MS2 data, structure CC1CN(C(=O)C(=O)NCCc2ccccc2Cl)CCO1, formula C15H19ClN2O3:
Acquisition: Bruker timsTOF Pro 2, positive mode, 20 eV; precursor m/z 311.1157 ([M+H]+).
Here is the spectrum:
No.,mz,abundance,assignment
1,72.0447,0.03,C3H6NO+
2,84.0813,0.06,C5H10N+
3,102.0920,0.17,C5H12NO+
4,128.0715,0.09,C6H10NO2+
5,139.0321,0.14,C8H8Cl+
6,253.0748,1.00,C12H14ClN2O2+
7,293.1060,0.16,C15H18ClN2O2+
8,311.1164,0.39,C15H20ClN2O3+
